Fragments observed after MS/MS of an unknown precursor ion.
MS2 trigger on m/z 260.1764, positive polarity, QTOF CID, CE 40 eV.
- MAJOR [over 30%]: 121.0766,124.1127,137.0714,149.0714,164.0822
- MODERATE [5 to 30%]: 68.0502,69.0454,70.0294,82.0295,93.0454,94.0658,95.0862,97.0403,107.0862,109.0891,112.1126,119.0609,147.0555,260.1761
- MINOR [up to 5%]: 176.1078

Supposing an [M+H]+ ion, M works out to 260.1764 - 1.0073 = 259.1691 Da.
There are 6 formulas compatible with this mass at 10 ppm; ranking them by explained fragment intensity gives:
C15H21N3O +2.6 ppm, 100%
C12H22FN3O2 -1.9 ppm, 40%
C8H18FN9 +8.5 ppm, 40%
C13H26NO2P -3.8 ppm, 32%
C14H26ClNO -4.5 ppm, 25%
m/z 82.0295 fits C15H21N3O (as C4H4NO+) and rules out C8H18FN9.
Fragment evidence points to C15H21N3O; deviation +2.6 ppm, 7 rings plus double bonds.
Going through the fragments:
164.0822 C8H10N3O+, loss of C7H12
149.0714 C8H9N2O+, loss of C7H13N
124.1127 C8H14N+, loss of C7H8N2O
121.0766 C7H9N2+, loss of C8H13NO
112.1126 C7H14N+, loss of C8H8N2O
Structure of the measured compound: 2-cyclopropyl-N-(2,2-dimethylcyclopentyl)pyrimidine-5-carboxamide, C15H21N3O, CC1(C)CCCC1NC(=O)c1cnc(C2CC2)nc1.
